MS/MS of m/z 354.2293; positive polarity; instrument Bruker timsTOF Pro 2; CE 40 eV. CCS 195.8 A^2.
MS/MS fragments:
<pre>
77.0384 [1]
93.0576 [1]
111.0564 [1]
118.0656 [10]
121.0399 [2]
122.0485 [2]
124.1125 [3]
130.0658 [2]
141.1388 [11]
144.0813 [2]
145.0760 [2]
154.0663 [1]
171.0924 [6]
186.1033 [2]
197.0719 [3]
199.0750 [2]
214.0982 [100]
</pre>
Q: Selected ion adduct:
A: [M+H]+
Q: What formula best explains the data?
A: C20H27N5O
Q: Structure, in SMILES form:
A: Cc1nn(-c2ccccc2)c(C)c1NC(=O)N1CC2CCCN2CC1C
Q: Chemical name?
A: N-(3,5-dimethyl-1-phenyl-1H-pyrazol-4-yl)-3-methyl-octahydropyrrolo[1,2-a]pyrazine-2-carboxamide
